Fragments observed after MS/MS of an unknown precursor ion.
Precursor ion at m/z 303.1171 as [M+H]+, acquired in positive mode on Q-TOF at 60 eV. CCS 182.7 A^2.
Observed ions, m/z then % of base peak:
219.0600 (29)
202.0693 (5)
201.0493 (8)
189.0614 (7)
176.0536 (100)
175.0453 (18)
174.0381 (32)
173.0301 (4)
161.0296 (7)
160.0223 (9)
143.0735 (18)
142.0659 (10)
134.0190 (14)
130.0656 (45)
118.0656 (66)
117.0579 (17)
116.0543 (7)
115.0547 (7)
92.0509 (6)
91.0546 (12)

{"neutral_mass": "302.1089", "precursor_ion": "C16H19N2O2S+", "fragments": "219.0600 C11H11N2OS+, 176.0536 C10H10NS+, 175.0453 C10H9NS+, 174.0381 C10H8NS+, 160.0223 C9H6NS+", "formula": "C16H18N2O2S", "rdbe": "9", "groups": "amide; alcohol; pyridine; thiophene", "smiles": "Cc1cnccc1-c1ccc(C(=O)NC2CCCC2O)s1"}
